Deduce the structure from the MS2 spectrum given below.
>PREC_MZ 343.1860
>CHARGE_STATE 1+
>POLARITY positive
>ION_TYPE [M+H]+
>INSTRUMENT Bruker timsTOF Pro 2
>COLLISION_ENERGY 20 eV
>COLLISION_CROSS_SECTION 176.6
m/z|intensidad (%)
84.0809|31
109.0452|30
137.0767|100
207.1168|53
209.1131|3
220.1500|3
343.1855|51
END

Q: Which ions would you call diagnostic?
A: 109.0452 = fluorobenzyl; 84.0809 = tetrahydropyridinium (piperidine type)
Q: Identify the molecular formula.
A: C17H27FN2O2S
Q: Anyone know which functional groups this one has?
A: tertiary amine, sulfonamide, benzene ring, piperidine, aryl fluoride
Q: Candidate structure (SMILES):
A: CCC(c1ccc(F)cc1)N1CCC(N(C)S(=O)(=O)CC)CC1
